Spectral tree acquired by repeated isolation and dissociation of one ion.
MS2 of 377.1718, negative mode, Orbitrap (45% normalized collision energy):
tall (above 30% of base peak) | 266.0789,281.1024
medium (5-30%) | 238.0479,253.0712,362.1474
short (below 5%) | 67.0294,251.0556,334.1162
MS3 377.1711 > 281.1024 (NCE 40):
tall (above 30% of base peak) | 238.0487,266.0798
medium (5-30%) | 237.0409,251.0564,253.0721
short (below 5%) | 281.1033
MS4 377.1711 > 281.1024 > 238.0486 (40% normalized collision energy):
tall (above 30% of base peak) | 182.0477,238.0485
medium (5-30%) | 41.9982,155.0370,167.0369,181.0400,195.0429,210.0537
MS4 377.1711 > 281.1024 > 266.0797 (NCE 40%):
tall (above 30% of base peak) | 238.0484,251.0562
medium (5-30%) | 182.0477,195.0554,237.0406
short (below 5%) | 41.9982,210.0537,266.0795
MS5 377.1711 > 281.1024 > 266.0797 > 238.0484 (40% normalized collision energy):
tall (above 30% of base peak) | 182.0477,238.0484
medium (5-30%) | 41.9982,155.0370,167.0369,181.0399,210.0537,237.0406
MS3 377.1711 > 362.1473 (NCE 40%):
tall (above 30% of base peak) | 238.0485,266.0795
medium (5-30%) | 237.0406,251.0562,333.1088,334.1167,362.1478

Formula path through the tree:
C20H21N6O2- -(C5H8N2)-> C15H13N4O2- -(C3H7)-> C12H6N4O2-
C20H21N6O2- -(C5H8N2)-> C15H13N4O2- -(CH3)-> C14H10N4O2- -(C2H4)-> C12H6N4O2-
C20H21N6O2- -(CH3)-> C19H18N6O2-
{"adduct": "[M-H]-", "formula": "C20H22N6O2", "smiles": "CCn1nccc1C(=O)Nc1cc(-c2cc3c(OC)cccc3n2CC)[nH]n1"}
